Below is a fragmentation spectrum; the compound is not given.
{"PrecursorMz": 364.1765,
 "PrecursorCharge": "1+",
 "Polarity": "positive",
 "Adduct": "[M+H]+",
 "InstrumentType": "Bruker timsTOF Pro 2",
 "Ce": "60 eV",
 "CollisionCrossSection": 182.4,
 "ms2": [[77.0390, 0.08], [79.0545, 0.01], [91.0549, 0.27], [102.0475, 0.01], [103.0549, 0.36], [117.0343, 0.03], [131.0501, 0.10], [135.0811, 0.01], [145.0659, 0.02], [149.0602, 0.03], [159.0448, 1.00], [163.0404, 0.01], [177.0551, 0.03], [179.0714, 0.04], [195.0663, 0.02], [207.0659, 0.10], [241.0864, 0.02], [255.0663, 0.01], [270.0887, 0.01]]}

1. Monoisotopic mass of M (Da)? 363.1682
2. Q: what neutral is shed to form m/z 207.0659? C8H15NO2
3. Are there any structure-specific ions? 91.0549 = benzyl/tropylium; 77.0390 = phenyl
4. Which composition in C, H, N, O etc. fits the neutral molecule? C19H25NO6
5. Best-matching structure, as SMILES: CCONC(=O)CCC(C)=CCc1c(O)c2c(c(C)c1OC)COC2=O
